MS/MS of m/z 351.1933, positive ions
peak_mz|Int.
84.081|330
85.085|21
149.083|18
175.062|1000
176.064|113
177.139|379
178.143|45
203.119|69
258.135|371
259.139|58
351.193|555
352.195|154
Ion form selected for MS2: [M+H]+. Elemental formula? C19H22N6O. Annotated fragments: 258.135 C13H16N5O+; 177.139 C11H17N2+; 175.062 C8H7N4O+. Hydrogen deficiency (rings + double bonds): 12. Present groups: amide; aniline nitrogen; benzene ring; piperidine; pyrazole. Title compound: 1-{1'-methyl-1H,1'H-[3,4'-bipyrazole]-4-carbonyl}-N-phenylpiperidin-3-amine. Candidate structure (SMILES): Cn1cc(-c2n[nH]cc2C(=O)N2CCCC(Nc3ccccc3)C2)cn1. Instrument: Bruker timsTOF Pro 2. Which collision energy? 20 eV. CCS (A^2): 183.2.
